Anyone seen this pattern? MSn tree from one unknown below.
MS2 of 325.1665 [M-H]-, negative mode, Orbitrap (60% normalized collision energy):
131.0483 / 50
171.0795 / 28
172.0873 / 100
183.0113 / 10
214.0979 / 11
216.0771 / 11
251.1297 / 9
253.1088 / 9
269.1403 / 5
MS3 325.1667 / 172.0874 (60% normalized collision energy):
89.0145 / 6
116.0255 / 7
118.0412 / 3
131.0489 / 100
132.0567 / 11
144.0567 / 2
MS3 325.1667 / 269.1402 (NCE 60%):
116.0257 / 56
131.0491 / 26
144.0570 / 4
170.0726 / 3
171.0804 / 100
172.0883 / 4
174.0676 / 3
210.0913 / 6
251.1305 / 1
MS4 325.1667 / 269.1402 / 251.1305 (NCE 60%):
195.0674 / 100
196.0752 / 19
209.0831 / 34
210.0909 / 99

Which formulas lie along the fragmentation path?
C18H21N4O2-, minus C8H11NO2 gives C10H10N3-
C18H21N4O2-, minus C3H4O gives C15H17N4O-, minus H2O gives C15H15N4-
1. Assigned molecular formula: C18H22N4O2
2. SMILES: O=C(c1ccnc2nc(CC3CC3)[nH]c12)N1CCOCC12CCC2
